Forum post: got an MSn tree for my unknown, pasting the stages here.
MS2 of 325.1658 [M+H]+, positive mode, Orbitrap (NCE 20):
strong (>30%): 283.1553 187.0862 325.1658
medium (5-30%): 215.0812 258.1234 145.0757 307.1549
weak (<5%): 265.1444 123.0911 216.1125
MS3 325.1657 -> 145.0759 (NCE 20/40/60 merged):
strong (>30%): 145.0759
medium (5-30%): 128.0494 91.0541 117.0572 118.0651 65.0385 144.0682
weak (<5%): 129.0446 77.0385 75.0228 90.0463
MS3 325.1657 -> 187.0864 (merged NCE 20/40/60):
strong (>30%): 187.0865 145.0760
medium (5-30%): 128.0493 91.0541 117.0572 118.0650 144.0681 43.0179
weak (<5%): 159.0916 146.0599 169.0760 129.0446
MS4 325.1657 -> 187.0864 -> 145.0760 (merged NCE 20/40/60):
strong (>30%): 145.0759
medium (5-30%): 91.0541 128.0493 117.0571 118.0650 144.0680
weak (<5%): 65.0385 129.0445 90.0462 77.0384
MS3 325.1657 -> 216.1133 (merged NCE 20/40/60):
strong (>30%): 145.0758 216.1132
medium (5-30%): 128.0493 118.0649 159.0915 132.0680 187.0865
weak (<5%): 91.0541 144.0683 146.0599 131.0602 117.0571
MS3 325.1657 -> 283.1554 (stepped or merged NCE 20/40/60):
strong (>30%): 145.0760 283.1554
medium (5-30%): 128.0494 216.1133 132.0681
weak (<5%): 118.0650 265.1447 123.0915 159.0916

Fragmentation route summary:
C18H21N4O2+ -(C9H12N2O2)-> C9H9N2+
C18H21N4O2+ -(C7H10N2O)-> C11H11N2O+ -(C2H2O)-> C9H9N2+
C18H21N4O2+ -(C6H7NO)-> C12H14N3O+
C18H21N4O2+ -(C2H2O)-> C16H19N4O+
FORMULA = C18H20N4O2
SMILES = CC(=O)Nc1cccc2c1ccn2CC(=O)NCCn1cccc1
